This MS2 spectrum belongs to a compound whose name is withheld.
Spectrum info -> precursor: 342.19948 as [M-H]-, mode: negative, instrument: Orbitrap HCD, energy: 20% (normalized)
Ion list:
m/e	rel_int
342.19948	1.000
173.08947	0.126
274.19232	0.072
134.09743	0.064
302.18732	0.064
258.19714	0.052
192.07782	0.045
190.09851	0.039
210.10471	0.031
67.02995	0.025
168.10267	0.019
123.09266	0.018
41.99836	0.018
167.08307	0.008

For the [M-H]- case the neutral comes to 342.19948 + 1.0073 = 343.2068 Da.
Within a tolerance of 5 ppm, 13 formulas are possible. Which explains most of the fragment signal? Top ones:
C17H27F2N3O2 -1.1 ppm, 88%
C20H26FN3O +2.2 ppm, 55%
C10H27F2N9S -3.1 ppm, 51%
C10H24F3N9O +3.4 ppm, 54%
C12H25N9O3 -3.7 ppm, 39%
Under C17H27F2N3O2, m/z 173.08947 reads as C8H11F2N2-; under C20H26FN3O it has no valid formula.
Given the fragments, C17H27F2N3O2 is the most plausible formula (-1.1 ppm; RDBE 5).
Given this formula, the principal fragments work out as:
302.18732 C17H24N3O2-, loss of F2H2
274.19232 C16H24N3O-, loss of CH2F2O
258.19714 C16H24N3-, loss of CH2F2O2
210.10471 C10H13FN3O-, loss of C7H13FO
190.09851 C10H12N3O-, loss of C7H14F2O
173.08947 C8H11F2N2-, loss of C9H15NO2
134.09743 C9H12N-, loss of C8H14F2N2O2
Substructure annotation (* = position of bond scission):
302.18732 *C(*)c1c(C(=O)NCC2(O)CCCCCC2)cnn1CC(C)C
274.19232 *c1c(C(=O)NCC2(*)CCCCCC2)cnn1CC(C)C
173.08947 *c1cnn(CC(C)C)c1C(F)F
Verdict: CC(C)Cn1ncc(C(=O)NCC2(O)CCCCCC2)c1C(F)F (formula C17H27F2N3O2).
